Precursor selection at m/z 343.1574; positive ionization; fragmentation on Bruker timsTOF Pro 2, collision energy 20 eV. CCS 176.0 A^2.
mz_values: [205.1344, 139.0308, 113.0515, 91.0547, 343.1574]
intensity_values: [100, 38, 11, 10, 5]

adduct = [M+H]+
formula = C18H19FN4O2
smiles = O=C(NCC1CC(=O)N(Cc2ccccc2)C1)Nc1ccncc1F
